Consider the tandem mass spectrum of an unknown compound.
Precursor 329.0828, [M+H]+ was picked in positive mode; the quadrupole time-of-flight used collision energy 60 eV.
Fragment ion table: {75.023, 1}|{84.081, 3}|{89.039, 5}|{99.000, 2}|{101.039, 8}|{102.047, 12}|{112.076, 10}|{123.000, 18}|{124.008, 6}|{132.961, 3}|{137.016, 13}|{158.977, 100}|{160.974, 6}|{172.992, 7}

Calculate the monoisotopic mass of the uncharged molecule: 328.0745
Which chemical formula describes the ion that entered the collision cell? C15H19Cl2N2O2+
Looking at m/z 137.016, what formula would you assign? C8H6Cl+
Anything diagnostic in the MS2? 84.081 = tetrahydropyridinium (piperidine type)
From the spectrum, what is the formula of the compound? C15H18Cl2N2O2
Inferred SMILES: CC1NC(=O)CCC1NC(=O)CCc1ccc(Cl)cc1Cl
